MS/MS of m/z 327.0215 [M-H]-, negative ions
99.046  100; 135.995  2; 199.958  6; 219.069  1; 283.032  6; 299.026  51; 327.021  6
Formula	C13H13ClN2O4S
Fragments	299.026 C12H12ClN2O3S-; 283.032 C12H12ClN2O2S-; 199.958 C7H3ClNO2S-; 99.046 C5H7O2-
Rdbe	8
Smiles	CC1(C)CN(S(=O)(=O)c2ccc(Cl)cc2C#N)C1C(=O)O
Name	1-(4-chloro-2-cyanobenzenesulfonyl)-3,3-dimethylazetidine-2-carboxylic acid
Instrument	Bruker timsTOF Pro 2
Collision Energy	20 eV
Ccs	169.4
